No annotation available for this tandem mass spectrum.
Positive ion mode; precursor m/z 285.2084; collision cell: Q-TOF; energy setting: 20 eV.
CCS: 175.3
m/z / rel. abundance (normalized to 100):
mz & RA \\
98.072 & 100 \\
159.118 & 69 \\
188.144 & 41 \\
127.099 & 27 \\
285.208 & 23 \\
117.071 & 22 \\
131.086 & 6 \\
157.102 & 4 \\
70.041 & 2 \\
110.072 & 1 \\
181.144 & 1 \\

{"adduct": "[M+H]+", "formula": "C17H24N4", "smiles": "CCn1cnnc1CNC1CC(c2ccccc2)C1(C)C"}
